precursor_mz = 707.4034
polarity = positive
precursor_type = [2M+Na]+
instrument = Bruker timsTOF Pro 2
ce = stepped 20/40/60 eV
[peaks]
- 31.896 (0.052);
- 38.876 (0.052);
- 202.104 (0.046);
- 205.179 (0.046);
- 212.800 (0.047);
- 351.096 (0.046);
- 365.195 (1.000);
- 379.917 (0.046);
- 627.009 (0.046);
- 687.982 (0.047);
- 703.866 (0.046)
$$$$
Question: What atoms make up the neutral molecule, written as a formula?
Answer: C19H26N4O2
Question: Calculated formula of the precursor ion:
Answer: C38H52N8NaO4+
Question: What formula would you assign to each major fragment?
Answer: 365.195 C19H26N4NaO2+
